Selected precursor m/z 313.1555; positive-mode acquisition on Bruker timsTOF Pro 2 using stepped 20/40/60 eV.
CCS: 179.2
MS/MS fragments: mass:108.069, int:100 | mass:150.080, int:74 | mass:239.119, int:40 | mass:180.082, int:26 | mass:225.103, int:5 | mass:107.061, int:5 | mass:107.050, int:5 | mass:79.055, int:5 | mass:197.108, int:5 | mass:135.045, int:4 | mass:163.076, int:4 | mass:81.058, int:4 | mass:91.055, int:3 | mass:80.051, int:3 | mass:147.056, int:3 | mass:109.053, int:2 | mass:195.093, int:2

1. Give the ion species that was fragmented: [M+H]+
2. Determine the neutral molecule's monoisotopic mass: 312.1474
3. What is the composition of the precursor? C18H21N2O3+
4. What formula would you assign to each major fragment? 239.119 C15H15N2O+; 225.103 C14H13N2O+; 180.082 C13H10N+; 150.080 C8H10N2O+; 108.069 C6H8N2+; 107.061 C6H7N2+; 107.050 C7H7O+; 79.055 C6H7+
5. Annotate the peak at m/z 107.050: C7H7O+
6. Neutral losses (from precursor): C3H6O2 (C3H6O2 (methyl acetate or propionic acid)) to 239.119; C4H8O2 (C4H8O2) to 225.103
7. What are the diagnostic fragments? 91.055 = benzyl/tropylium
8. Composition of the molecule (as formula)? C18H20N2O3
9. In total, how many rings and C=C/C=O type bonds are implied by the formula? 10
10. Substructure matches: ester, amide, aniline nitrogen, benzene ring
11. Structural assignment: CCOC(=O)C(Nc1ccc(NC(C)=O)cc1)c1ccccc1
12. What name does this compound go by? ethyl 2-[(4-acetamidophenyl)amino]-2-phenylacetate
